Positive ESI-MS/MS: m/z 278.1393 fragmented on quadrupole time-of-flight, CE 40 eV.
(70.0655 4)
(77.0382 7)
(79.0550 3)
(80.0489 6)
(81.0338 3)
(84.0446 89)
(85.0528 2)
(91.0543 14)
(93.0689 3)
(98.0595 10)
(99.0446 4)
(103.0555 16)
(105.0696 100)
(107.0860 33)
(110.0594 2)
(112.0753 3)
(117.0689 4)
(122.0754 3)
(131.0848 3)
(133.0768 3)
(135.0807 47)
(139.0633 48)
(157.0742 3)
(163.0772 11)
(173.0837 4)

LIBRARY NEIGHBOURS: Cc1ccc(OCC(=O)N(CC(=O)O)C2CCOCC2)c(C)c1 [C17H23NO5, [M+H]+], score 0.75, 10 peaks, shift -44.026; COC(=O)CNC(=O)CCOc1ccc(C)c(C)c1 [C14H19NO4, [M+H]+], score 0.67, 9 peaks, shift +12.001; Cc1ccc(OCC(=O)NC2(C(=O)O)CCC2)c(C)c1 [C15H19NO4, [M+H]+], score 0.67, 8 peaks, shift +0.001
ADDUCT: [M+H]+
FORMULA: C15H19NO4
DIAGNOSTIC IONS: 77.0382 = phenyl
SMILES: Cc1ccc(C)c(OCC(=O)NC2CC(C(=O)O)C2)c1
